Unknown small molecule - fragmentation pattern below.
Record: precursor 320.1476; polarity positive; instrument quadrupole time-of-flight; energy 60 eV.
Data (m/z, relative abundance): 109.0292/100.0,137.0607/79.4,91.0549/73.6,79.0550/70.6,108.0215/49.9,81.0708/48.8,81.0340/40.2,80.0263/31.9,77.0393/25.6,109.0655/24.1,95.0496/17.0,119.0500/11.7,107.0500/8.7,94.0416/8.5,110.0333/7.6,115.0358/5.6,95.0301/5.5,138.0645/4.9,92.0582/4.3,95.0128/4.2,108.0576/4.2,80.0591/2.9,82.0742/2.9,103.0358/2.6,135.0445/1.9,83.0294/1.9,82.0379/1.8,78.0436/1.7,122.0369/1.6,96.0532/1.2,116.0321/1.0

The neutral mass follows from [M+H]+ as 320.1476 - 1.0073 = 319.1403 Da.
Within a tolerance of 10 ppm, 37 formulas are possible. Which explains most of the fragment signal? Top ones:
C10H18FN7O4 -0.3 ppm, 99%
C11H22N5O4P -1.9 ppm, 97%
C15H20F3NO3 +2.5 ppm, 98%
C13H17N7O3 +3.2 ppm, 97%
While C15H20F3NO3 and C10H18FN7O4 explain an equal share of the peaks, the assignment goes to C15H20F3NO3 (+2.5 ppm, RDBE 5).
My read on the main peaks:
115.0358 C6H5F2+, loss of C9H16FNO3
95.0496 C6H7O+, loss of C9H14F3NO2
94.0416 C6H6O+, loss of C9H15F3NO2
81.0708 C6H9+, loss of C9H12F3NO3
81.0340 C5H5O+, loss of C10H16F3NO2
Name: 4-methoxy-1-(2-propylfuran-3-carbonyl)-4-(trifluoromethyl)piperidine; Formula: C15H20F3NO3; SMILES: CCCc1occc1C(=O)N1CCC(OC)(C(F)(F)F)CC1
